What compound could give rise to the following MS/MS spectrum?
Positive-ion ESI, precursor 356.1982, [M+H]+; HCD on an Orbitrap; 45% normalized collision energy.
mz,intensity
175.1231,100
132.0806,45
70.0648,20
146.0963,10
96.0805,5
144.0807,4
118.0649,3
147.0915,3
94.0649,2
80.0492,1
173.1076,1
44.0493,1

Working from [M+H]+: M = 356.1982 - 1.0073 = 355.1909 Da.
Mass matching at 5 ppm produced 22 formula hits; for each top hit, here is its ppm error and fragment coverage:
C17H26FN3O4 +0.5 ppm, 100%
C13H25N9OS +1.8 ppm, 100%
C18H22FN7 -3.2 ppm, 100%
C20H25N3O3 +3.7 ppm, 100%
C18H27F2N3S +4.4 ppm, 100%
Equal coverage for C20H25N3O3 and C18H22FN7 in the MS/MS; the formula we report is C20H25N3O3 (+3.7 ppm, RDBE 10).
Working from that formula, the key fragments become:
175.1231 C11H15N2+, loss of C9H11NO3
146.0963 C10H12N+, loss of C10H14N2O3
132.0806 C9H10N+, loss of C11H16N2O3
96.0805 C6H10N+, loss of C14H16N2O3
70.0648 C4H8N+, loss of C16H18N2O3
Assign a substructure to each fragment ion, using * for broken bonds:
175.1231 *CN1CCC(c2ccccn2)CC1
146.0963 *CCC(CC*)c1ccccn1
96.0805 *CN1CCC(*)CC1
Formula C20H25N3O3 - structure COc1ccc(NC(=O)CN2CCC(c3ccccn3)CC2)cc1OC.
